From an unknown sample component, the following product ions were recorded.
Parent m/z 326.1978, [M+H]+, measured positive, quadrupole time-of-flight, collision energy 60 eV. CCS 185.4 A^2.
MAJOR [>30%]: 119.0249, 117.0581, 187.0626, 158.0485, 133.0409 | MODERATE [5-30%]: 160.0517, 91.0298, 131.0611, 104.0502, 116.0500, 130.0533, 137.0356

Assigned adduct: [M+H]+. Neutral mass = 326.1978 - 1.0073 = 325.1905 Da.
Entry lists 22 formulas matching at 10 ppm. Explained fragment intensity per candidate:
C18H23N5O +0.8 ppm, 98%
C15H24FN5O2 -2.7 ppm, 77%
C16H28N3O2P -4.3 ppm, 77%
Best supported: C18H23N5O, mass error +0.8 ppm, RDBE 10.
Assign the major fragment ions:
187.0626 C9H7N4O+, loss of C9H17N
133.0409 C7H5N2O+, loss of C11H19N3
119.0249 C6H3N2O+, loss of C12H21N3
117.0581 C8H7N+, loss of C10H17N4O
104.0502 C7H6N+, loss of C11H18N4O
91.0298 C5H3N2+, loss of C13H21N3O
The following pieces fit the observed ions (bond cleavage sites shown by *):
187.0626 *C(=O)Nc1ccc(-n2cccn2)nc1
119.0249 *C(=O)Nc1ccc(*)nc1
91.0298 *Nc1ccc(*)nc1
Output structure CC(C)C1N(C(=O)Nc2ccc(-n3cccn3)nc2)CC12CCC2, formula C18H23N5O.
